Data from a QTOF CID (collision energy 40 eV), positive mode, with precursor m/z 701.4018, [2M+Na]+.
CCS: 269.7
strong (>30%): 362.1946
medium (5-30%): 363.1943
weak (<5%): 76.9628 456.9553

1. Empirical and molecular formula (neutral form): C19H25N5O
